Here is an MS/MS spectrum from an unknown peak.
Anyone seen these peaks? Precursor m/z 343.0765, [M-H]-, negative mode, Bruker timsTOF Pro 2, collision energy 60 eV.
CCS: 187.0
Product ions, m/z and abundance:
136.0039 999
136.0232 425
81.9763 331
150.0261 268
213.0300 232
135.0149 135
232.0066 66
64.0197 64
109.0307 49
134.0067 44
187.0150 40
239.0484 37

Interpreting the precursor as [M-H]- gives M = 343.0765 + 1.0073, i.e. 344.0838 Da.
formula_candidates=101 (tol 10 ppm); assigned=C17H16N2O4S; error=+2.0 ppm; rdbe=11
Formulas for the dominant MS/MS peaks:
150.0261 C7H6N2S-, loss of C10H9O4
136.0232 C7H6NS-, loss of C10H9NO4
135.0149 C7H5NS-, loss of C10H10NO4
134.0067 C7H4NS-, loss of C10H11NO4
109.0307 C6H5O2-, loss of C11H10N2O2S
Fragmentation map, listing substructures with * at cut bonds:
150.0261 *Nc1sc(C)c(C)c1C#N
136.0232 *c1sc(C)c(C)c1C#N
135.0149 *c1sc(C)c(C)c1C#N
134.0067 *c1sc(C)c(C)c1C#N
We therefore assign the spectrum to COc1cc(C(=O)Nc2sc(C)c(C)c2C#N)cc2c1OCCO2, a compound of formula C17H16N2O4S.
